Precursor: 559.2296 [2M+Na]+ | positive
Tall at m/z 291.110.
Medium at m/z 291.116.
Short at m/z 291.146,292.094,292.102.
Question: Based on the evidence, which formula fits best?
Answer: C16H16N2O2
Question: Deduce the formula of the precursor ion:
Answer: C32H32N4NaO4+
Question: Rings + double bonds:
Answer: 10
Question: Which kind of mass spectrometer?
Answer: Bruker timsTOF Pro 2
Question: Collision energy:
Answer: 40 eV
Question: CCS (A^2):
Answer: 238.4
